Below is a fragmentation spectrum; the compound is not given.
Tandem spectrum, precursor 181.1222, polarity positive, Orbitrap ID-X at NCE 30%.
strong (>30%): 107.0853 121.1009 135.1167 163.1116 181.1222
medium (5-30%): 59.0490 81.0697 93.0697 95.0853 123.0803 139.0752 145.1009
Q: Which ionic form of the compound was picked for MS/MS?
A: [M+H]+
Q: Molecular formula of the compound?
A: C11H16O2
Q: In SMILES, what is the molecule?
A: CC1(C)CCCC2(C)OC(=O)C=C12
Q: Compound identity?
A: Dihydroactinidiolide
